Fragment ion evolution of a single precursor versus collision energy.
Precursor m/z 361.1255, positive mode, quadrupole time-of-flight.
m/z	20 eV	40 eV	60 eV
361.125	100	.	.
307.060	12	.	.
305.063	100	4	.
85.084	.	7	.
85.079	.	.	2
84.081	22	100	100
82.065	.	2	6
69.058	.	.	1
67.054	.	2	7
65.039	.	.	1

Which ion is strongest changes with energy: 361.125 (C15H25N2O4S2+) at the low end, 84.081 (C5H10N+) at the high end.
Question: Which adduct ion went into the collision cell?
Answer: [M+H]+
Question: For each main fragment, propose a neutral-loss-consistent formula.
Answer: 305.063 C11H17N2O4S2+, 84.081 C5H10N+
Question: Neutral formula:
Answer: C15H24N2O4S2
Question: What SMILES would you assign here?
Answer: COC(=O)c1ccc(S(=O)(=O)NC2CCN(C(C)(C)C)CC2)s1
